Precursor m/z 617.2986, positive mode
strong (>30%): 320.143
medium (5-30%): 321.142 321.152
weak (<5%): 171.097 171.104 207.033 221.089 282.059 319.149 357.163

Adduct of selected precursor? [2M+Na]+
Formula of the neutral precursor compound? C16H21F2NO2
Major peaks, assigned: 320.143 C16H21F2NNaO2+
Please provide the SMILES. c1(F)ccc(F)c(C(=O)NCC2(CCOC)CCCC2)c1
Which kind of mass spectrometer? Bruker timsTOF Pro 2
Collision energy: 60 eV
Collision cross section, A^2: 237.5
